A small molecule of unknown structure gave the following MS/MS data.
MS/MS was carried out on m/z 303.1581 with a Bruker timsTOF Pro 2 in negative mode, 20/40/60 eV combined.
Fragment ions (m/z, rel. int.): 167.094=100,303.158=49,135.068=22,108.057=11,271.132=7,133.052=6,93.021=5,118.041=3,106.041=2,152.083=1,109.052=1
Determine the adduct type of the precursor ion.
[M-H]-
What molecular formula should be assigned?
C14H20N6O2
Can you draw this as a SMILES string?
n1c(C)cc(C)n1CC(=O)N1CC(OC)CC1c1ncn[nH]1
